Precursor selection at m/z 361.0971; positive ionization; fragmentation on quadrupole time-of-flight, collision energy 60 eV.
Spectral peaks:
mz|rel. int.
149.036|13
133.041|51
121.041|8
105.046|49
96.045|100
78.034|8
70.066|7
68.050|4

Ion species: [M+H]+
Top-ranked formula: C16H16N4O4S
What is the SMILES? O=c1[nH]c2ccc(S(=O)(=O)N3CCC(Oc4cccnc4)C3)cc2[nH]1
